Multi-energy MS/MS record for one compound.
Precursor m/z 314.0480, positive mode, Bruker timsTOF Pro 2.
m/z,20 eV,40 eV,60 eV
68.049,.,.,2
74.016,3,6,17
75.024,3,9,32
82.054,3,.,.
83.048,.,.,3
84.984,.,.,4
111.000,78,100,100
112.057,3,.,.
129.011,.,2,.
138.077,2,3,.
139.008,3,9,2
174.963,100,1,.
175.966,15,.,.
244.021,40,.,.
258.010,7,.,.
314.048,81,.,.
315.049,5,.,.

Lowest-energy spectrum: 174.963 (C6H4ClO2S+) on top. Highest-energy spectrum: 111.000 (C6H4Cl+) on top.
Precursor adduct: [M+H]+. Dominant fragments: 244.021 C10H11ClNO2S+; 174.963 C6H4ClO2S+; 111.000 C6H4Cl+; 75.024 C6H3+; 74.016 C6H2+. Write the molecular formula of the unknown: C11H12ClN5O2S. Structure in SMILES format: O=S(=O)(c1cccc(Cl)c1)N1CCC(c2nn[nH]n2)C1.
